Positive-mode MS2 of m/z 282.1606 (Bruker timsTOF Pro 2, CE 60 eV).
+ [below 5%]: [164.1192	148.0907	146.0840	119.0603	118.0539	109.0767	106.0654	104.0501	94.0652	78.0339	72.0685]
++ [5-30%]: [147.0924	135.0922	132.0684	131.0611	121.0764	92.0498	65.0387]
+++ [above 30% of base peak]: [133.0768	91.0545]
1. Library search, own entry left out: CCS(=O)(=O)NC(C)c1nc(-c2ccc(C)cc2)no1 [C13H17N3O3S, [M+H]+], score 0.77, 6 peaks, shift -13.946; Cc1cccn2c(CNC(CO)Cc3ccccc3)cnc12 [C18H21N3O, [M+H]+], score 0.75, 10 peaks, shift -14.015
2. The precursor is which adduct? [M+H]+
3. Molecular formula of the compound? C17H19N3O
4. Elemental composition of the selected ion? C17H20N3O+
5. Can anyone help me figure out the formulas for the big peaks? 147.0924 C9H11N2+, 135.0922 C8H11N2+, 133.0768 C8H9N2+, 132.0684 C8H8N2+, 131.0611 C8H7N2+, 121.0764 C7H9N2+, 92.0498 C6H6N+, 91.0545 C7H7+
6. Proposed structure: C1c2cccnc2N(C)CCN1C(=O)Cc1ccccc1
